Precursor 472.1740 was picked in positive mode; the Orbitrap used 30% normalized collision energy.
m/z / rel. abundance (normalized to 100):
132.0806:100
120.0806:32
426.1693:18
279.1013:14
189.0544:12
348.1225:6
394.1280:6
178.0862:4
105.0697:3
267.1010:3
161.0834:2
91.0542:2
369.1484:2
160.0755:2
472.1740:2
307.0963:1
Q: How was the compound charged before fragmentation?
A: [M+H]+
Q: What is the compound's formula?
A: C28H25NO6
Q: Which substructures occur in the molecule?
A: carboxylic acid, amide, benzene ring
Q: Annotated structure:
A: Cc1c(Cc2ccccc2)c(=O)oc2cc(OCC(=O)NC(Cc3ccccc3)C(=O)O)ccc12
